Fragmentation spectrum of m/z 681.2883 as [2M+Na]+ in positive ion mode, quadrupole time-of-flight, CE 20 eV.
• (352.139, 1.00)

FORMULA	C16H19N5O3
